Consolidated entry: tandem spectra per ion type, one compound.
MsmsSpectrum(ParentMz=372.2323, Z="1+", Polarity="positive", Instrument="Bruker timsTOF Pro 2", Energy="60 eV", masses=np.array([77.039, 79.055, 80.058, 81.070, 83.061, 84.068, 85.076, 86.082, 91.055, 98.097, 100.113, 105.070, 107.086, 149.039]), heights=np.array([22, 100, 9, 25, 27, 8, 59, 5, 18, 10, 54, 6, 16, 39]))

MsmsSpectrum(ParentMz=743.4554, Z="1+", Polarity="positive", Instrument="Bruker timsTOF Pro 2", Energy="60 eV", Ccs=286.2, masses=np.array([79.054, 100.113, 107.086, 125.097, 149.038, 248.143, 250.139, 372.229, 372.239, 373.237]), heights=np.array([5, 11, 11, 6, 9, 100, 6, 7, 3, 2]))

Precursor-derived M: 371.2250 from 372.2323 as [M+H]+, 371.2241 from 743.4554 as [2M+H]+.
formula: C18H33N3O3S
fragments: from the [2M+H]+ precursor, 248.143 C10H22N3O2S+; 149.038 C4H9N2O2S+; 125.097 C8H13O+; 107.086 C8H11+; 100.113 C6H14N+
smiles: N1(S(=O)(=O)N2CCN(C(=O)CCC3CCCC3)CC2)CCCCCC1
